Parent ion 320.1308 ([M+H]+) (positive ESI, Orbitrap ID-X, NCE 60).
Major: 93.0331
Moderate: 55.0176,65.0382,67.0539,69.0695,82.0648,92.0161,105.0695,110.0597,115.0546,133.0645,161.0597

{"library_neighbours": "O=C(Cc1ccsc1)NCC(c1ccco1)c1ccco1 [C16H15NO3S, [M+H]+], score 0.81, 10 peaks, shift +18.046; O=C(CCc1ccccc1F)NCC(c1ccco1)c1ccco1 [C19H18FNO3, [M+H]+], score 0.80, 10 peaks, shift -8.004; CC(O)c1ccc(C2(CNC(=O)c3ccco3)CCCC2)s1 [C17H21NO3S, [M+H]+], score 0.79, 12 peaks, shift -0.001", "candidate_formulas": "C11H22N5O2PS (+1.1 ppm), C17H21NO3S (-2.2 ppm), C10H21N7OS2 (-4.3 ppm), C8H20F2N5O4P (+4.5 ppm); 20 CHNOPSFCl formulas within 5 ppm", "formula": "C17H21NO3S", "fragments": "110.0597 C6H8NO+; 105.0695 C8H9+; 93.0331 C6H5O+", "smiles": "O=C(CSC1CCCC1)NCC(c1ccco1)c1ccco1"}
